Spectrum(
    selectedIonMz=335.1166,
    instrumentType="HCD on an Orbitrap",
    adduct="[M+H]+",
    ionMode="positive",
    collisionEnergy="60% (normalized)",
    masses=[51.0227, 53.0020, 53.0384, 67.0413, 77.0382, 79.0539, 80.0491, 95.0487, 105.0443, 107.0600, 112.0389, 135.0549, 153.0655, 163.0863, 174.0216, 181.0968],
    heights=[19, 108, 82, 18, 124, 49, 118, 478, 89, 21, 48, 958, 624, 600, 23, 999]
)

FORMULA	C15H18N4O3S
NAME	5-cyclopropyl-1-ethyl-N-(2-methanesulfonylpyridin-4-yl)-1H-pyrazole-3-carboxamide
SMILES	n1c(C(=O)Nc2ccnc(S(C)(=O)=O)c2)cc(C2CC2)n1CC
